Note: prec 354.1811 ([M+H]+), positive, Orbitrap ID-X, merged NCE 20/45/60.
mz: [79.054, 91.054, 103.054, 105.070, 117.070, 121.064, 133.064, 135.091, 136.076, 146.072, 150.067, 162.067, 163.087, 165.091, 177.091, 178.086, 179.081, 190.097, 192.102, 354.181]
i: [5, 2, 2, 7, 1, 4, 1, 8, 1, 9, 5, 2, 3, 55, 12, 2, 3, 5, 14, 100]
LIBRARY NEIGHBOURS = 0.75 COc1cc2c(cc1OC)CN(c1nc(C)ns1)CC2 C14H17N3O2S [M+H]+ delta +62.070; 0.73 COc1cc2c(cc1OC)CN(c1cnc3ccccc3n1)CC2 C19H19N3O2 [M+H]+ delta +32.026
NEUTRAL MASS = 353.1739
CANDIDATE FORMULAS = C20H23N3O3 (-0.3 ppm), C12H25ClFN7O2 (-1.1 ppm), C13H29ClN5O2P (-2.6 ppm); 22 CHNOPSFCl formulas within 5 ppm
FORMULA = C20H23N3O3
FRAGMENTS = 192.102 C11H14NO2+, 190.097 C10H12N3O+, 177.091 C11H13O2+, 165.091 C10H13O2+, 135.091 C8H11N2+, 121.064 C8H9O+, 105.070 C8H9+, 79.054 C6H7+
SMILES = COc1cc2c(cc1OC)CN(C(=O)c1cc3c(nn1)CCCC3)CC2
